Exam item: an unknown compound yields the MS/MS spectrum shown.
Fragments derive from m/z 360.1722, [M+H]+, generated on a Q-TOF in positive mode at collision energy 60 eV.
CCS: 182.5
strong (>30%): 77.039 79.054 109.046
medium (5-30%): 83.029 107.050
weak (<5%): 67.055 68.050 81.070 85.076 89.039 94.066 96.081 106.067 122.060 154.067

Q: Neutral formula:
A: C19H22FN3O3
Q: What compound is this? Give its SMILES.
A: O=C(Cc1ccccc1F)NCC1CC(c2nc(C3CC3)no2)CC1O
Q: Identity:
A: N-{[(1R,2R,4S)-4-(3-cyclopropyl-1,2,4-oxadiazol-5-yl)-2-hydroxycyclopentyl]methyl}-2-(2-fluorophenyl)acetamide
